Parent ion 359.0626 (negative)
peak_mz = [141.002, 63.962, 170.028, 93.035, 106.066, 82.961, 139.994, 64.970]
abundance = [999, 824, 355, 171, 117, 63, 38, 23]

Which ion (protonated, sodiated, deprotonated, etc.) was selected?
[M-H]-
neutral_monoisotopic_mass:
360.0704
Formulas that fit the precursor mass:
C18H17ClN2O2S (-0.1 ppm), C13H14F2N4O4S (-1.4 ppm), C13H18Cl2N6S (+2.2 ppm), C12H17F4N2O2PS (+4.0 ppm), C13H12ClF3N6O (-4.0 ppm); 69 CHNOPSFCl formulas within 5 ppm
Which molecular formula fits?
C13H14F2N4O4S
Record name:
4-({[1-(2,2-difluoroethyl)-1H-1,2,4-triazol-5-yl]methyl}(methyl)sulfamoyl)benzoic acid
SMILES:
CN(Cc1ncnn1CC(F)F)S(=O)(=O)c1ccc(C(=O)O)cc1
Which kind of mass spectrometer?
Orbitrap ID-X
CE:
60% (normalized)
